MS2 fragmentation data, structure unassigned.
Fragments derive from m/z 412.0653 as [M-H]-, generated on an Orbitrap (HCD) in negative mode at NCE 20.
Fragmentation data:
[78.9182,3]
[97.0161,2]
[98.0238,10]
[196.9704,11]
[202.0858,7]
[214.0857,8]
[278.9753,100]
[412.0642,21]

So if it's [M-H]-, the molecule itself is 412.0653 + 1.0073 = 413.0726 Da.
Allowing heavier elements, C20H20BrN3O2 fits at -3.2 ppm (RDBE 12).
Fragment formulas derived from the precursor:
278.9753 C11H8BrN2O2-, loss of C9H11N
214.0857 C13H12NO2-, loss of C7H7BrN2
202.0858 C12H12NO2-, loss of C8H7BrN2
196.9704 C7H6BrN2-, loss of C13H13NO2
98.0238 C4H4NO2-, loss of C16H15BrN2
It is N'-[(E)-(4-bromophenyl)methylidene]-1-(2,4-dimethylphenyl)-5-oxopyrrolidine-3-carbohydrazide, C20H20BrN3O2; SMILES string Cc1ccc(N2CC(C(=O)NN=Cc3ccc(Br)cc3)CC2=O)c(C)c1.
